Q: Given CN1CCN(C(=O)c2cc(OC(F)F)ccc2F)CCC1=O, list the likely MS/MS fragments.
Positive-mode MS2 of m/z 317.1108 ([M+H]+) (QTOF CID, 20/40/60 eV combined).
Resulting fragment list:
strong (>30%): 189.0161 [C8H4F3O2+] 112.0759 [C6H10NO+] 139.0193 [C7H4FO2+] 232.0582 [C10H9F3NO2+] 299.1002 [C14H14F3N2O2+]
medium (5-30%): 317.1107 [C14H16F3N2O3+] 111.0919 [C6H11N2+] 245.0895 [C11H12F3N2O+] 297.1050 [C14H15F2N2O3+] 246.0773 113.0200 [C6H3F2+] 249.1034 [C13H14FN2O2+] 111.0242 [C6H4FO+] 83.0289 [C5H4F+]
Collision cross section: 165.4
